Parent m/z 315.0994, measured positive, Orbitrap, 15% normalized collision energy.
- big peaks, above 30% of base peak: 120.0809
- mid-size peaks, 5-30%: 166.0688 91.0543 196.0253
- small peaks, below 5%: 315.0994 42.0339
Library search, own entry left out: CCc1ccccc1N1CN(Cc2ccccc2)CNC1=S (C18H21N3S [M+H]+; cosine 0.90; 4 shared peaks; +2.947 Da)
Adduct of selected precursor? [M+H]+
Neutral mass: 314.0911
Which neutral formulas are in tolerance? C14H19FN2OS2 (-0.5 ppm), C19H13F3O (+0.9 ppm), C9H11F5N6O (+2.1 ppm), C17H18N2S2 (+3.1 ppm), C15H20FO2PS (+5.0 ppm); 34 CHNOPSFCl formulas within 5 ppm
Which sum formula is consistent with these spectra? C17H18N2S2
Main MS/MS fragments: 166.0688 C9H12NS+, 120.0809 C8H10N+, 91.0543 C7H7+
Hydrogen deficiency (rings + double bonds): 10
Ontology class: Benzene and substituted derivatives / Benzylamines
Substructure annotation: tertiary amine, thioether, benzene ring
Identity: Sulbentine
Connectivity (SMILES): S=C1SCN(Cc2ccccc2)CN1Cc1ccccc1
